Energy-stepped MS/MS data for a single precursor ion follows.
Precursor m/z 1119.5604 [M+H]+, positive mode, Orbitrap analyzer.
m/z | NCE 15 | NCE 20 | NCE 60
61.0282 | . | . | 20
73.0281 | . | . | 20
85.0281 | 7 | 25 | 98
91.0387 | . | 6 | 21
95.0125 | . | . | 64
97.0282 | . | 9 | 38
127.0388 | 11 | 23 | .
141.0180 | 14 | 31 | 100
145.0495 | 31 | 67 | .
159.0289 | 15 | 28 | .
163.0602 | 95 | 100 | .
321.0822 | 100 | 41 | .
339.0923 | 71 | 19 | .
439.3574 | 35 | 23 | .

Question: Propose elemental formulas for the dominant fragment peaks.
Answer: 163.0602 C6H11O5+, 159.0289 C6H7O5+, 145.0495 C6H9O4+, 141.0180 C6H5O4+, 127.0388 C6H7O3+, 97.0282 C5H5O2+, 95.0125 C5H3O2+, 91.0387 C3H7O3+
Question: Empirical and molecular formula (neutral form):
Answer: C54H86O24
Question: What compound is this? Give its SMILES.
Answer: CC1(C)CCC2(C(=O)OC3OC(CO)C(O)C(O)C3O)CCC3(C)C(=CCC4C5(C)CCC(OC6OC(C(=O)O)C(OC7OC(CO)C(O)C(O)C7O)C(OC7OC(CO)C(O)C(O)C7O)C6O)C(C)(C)C5CCC43C)C2C1
